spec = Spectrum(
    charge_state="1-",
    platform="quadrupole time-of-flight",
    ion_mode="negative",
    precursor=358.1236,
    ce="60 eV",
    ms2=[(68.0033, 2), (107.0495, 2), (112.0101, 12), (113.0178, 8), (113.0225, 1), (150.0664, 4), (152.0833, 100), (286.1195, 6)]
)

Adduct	[M-H]-
Neutral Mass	359.1304
Precursor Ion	C18H20N3O3S-
Fragments	113.0178 C4H5N2S-; 112.0101 C4H4N2S-
Formula	C18H21N3O3S
Rdbe	10
Groups	amide, piperidine, furan, thiazole
Smiles	Cc1csc(NC(=O)C2CCN(C(=O)C3CC3c3ccco3)CC2)n1
